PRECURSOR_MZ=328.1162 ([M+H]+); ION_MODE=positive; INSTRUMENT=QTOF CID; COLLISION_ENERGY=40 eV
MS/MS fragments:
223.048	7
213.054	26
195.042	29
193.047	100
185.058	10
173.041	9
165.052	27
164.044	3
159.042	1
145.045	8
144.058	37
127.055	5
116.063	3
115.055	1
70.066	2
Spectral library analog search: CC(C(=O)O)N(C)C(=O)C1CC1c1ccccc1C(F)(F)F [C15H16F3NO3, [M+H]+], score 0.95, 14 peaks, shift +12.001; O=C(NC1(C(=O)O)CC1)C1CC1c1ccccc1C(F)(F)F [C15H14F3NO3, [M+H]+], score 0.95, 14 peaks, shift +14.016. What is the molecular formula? C16H16F3NO3. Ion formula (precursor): C16H17F3NO3+. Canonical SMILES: O=C(NC1(C(=O)O)CCC1)C1CC1c1ccccc1C(F)(F)F. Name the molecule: 1-{2-[2-(trifluoromethyl)phenyl]cyclopropaneamido}cyclobutane-1-carboxylic acid.
